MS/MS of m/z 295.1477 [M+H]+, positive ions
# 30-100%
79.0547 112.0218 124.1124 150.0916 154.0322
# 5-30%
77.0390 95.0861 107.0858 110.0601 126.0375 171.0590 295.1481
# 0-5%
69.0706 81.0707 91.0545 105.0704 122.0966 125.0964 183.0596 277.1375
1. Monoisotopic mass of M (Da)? 294.1402
2. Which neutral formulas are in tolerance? C15H22N2O2S (+0.8 ppm), C13H24FO4P (+2.7 ppm), C10H23ClN6S (+3.7 ppm), C12H20F6O (-4.8 ppm), C14H27ClO2S (-5.5 ppm); 26 CHNOPSFCl formulas within 10 ppm
3. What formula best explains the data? C15H22N2O2S
4. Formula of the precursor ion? C15H23N2O2S+
5. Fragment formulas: 154.0322 C7H8NOS+, 150.0916 C9H12NO+, 124.1124 C8H14N+, 112.0218 C5H6NS+, 79.0547 C6H7+
6. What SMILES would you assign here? Cc1ncsc1CCC(=O)N1CCC(O)C12CCCC2
7. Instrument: Bruker timsTOF Pro 2
8. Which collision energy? 40 eV
9. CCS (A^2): 173.7
